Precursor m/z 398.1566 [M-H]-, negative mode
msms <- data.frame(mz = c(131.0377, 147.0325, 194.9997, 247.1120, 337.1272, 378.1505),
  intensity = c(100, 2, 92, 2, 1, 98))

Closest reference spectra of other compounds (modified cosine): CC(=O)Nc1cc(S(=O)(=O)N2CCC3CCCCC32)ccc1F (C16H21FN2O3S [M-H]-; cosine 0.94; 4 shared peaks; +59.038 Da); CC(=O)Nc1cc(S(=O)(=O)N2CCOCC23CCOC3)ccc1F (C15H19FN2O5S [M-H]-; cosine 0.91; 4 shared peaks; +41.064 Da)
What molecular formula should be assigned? C18H26FN3O4S
Interpreted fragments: 378.1505 C18H24N3O4S-; 194.9997 C8H5NO3S-; 131.0377 C8H5NO-
Elucidated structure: CC(=O)Nc1cc(S(=O)(=O)N2CCCCC2C2CC(N)CCO2)ccc1F
Which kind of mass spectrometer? Bruker timsTOF Pro 2
Collision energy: 40 eV
CCS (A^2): 187.4
